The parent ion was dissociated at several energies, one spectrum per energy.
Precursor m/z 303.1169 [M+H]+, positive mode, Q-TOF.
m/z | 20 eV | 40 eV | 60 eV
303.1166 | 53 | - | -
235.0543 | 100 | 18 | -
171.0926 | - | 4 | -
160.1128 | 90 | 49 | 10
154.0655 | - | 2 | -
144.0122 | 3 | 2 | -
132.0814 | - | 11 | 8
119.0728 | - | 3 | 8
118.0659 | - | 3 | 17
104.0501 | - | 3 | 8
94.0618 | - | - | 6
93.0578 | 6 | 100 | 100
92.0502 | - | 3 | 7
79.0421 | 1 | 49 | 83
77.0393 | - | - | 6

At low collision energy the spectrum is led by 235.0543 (C11H11N2O2S+); at high energy, 93.0578 (C6H7N+) takes over.
fragments	235.0543 C11H11N2O2S+; 160.1128 C11H14N+; 132.0814 C9H10N+; 118.0659 C8H8N+; 93.0578 C6H7N+; 79.0421 C5H5N+
formula	C16H18N2O2S
smiles	O=S(=O)(c1cccnc1)N(c1ccccc1)C1CCCC1
